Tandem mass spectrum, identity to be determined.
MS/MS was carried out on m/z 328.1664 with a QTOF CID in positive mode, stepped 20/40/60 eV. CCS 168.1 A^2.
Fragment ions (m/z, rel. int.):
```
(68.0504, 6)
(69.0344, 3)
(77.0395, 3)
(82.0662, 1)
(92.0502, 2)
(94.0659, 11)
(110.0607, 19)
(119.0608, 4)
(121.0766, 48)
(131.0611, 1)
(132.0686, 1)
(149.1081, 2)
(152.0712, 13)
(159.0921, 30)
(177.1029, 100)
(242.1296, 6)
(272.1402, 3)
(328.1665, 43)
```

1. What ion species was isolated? [M+H]+
2. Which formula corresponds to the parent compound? C18H21N3O3
3. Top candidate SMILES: CC1CN(C(=O)CCc2c(C)noc2C)c2ccccc2NC1=O
